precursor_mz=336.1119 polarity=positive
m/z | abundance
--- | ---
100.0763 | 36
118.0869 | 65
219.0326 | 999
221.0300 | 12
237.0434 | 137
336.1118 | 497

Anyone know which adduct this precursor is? [M+H]+. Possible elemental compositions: C12H11F2N9O (-2.5 ppm), C16H18ClN3O3 (+2.8 ppm), C11H18FN5O4S (-5.2 ppm), C10H16F2N7O2P (-7.4 ppm); 74 CHNOPSFCl formulas within 10 ppm. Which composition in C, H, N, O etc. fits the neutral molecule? C16H18ClN3O3. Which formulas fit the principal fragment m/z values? 219.0326 C11H8ClN2O+, 118.0869 C5H12NO2+, 100.0763 C5H10NO+. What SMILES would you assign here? c1(C(=O)N(C)C2COCC2O)nc(-c2cccc(Cl)c2)[nH]c1C. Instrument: Bruker timsTOF Pro 2. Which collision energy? 20 eV. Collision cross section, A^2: 179.3.
